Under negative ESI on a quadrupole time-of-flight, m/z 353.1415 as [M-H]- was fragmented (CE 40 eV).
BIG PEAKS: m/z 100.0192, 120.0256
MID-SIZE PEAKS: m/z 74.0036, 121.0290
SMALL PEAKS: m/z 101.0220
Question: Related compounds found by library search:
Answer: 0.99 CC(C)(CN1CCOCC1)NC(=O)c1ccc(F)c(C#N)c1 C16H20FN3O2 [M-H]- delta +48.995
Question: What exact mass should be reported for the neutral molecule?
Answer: 354.1492
Question: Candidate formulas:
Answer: C19H19FN4O2 (-1.2 ppm), C12H24FN4O5P (+5.5 ppm), C19H22N4OS (-7.5 ppm), C11H24ClFN8S (-8.3 ppm), C15H25ClF2N2O3 (-9.6 ppm); 65 CHNOPSFCl formulas within 10 ppm
Question: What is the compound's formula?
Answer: C19H19FN4O2
Question: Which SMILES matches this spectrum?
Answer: N#Cc1cc(C(=O)NC2CCOC2c2cnn(CC3CC3)c2)ccc1F
